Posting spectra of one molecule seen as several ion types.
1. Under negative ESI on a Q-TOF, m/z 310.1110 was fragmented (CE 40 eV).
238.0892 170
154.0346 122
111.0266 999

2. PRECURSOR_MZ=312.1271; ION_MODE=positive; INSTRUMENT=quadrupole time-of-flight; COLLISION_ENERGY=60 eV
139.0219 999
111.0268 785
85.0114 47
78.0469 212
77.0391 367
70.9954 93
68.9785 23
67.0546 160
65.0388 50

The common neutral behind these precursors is 311.1183 from 310.1110 as [M-H]-, 311.1198 from 312.1271 as [M+H]+.
{"formula": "C15H21NO4S", "fragments": "from the [M-H]- precursor, 238.0892 C12H16NO2S-, 154.0346 C7H8NOS-, 111.0266 C6H7S-", "smiles": "c1(C(=O)N(CCC(=O)O)CC2CCCO2)cc(C)sc1C"}
